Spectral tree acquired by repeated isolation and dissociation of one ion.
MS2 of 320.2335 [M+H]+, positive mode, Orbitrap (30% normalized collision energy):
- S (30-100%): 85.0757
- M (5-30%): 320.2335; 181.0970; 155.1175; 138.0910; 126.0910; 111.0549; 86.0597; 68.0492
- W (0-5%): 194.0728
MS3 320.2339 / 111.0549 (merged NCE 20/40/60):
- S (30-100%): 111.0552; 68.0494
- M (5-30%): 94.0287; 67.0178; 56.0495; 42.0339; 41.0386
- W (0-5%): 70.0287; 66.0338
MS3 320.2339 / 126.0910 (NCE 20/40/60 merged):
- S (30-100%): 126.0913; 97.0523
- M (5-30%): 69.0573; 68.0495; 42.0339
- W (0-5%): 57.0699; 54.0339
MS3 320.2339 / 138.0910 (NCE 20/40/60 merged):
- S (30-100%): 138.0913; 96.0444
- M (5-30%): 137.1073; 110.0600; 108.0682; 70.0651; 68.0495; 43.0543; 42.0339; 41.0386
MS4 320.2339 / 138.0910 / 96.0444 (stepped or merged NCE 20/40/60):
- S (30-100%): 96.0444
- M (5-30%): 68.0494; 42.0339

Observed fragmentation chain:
C18H30N3O2+, minus C13H23NO gives C5H7N2O+
C18H30N3O2+, minus C11H18N2O gives C7H12NO+
C18H30N3O2+, minus C10H18N2O gives C8H12NO+, minus C3H6 gives C5H6NO+
Formula: C18H29N3O2
Annotation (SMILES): CCCc1nc(C)c(CNC(=O)NC2CC2C2CCCCC2)o1
Proper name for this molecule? 3-[(1R,2S)-2-cyclohexylcyclopropyl]-1-[(4-methyl-2-propyl-1,3-oxazol-5-yl)methyl]urea
